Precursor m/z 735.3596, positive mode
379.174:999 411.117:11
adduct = [2M+Na]+
formula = C19H24N4O3
instrument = Bruker timsTOF Pro 2
collision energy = 20/40/60 eV combined
ccs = 251.9
